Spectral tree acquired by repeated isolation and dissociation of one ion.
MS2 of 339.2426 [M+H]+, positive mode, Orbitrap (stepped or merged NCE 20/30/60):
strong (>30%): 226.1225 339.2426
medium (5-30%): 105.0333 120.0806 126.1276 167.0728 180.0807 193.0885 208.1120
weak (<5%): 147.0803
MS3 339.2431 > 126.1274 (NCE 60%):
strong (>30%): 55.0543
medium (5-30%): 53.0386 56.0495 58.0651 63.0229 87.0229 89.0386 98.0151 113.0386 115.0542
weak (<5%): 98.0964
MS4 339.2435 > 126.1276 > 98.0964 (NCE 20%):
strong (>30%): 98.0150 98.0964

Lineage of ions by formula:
C22H31N2O+ -(C14H15NO)-> C8H16N+ -(C2H4)-> C6H12N+
FORMULA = C22H30N2O
CLASS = Benzenoids > Benzene and substituted derivatives > Phenylbutylamines
NAME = Pirmenol
SMILES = CC1CCCC(C)N1CCCC(O)(c1ccccc1)c1ccccn1
